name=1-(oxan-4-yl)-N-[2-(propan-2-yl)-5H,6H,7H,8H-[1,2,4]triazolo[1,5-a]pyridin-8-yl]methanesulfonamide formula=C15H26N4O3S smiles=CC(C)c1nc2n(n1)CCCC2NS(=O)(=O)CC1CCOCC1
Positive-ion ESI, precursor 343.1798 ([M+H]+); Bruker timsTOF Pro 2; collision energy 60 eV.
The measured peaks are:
m/z	intensité	attribution
164.119	1.000	C9H14N3+
68.050	0.978	C4H6N+
97.077	0.323
122.073	0.291	C6H8N3+
70.066	0.217	C4H8N+
152.119	0.171	C8H14N3+
95.062	0.142	C5H7N2+
